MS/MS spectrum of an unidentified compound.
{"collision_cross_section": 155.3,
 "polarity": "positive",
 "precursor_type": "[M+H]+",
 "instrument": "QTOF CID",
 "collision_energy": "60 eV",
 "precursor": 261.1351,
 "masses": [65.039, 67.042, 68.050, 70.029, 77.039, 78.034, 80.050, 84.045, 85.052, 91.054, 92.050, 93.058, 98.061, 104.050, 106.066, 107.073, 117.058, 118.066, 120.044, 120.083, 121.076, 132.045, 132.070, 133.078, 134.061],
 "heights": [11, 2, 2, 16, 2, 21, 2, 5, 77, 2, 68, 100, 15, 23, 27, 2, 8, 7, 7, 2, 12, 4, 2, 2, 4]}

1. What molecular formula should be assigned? C13H16N4O2
2. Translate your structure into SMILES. Cc1noc(C2COCCN2Cc2ccccn2)n1
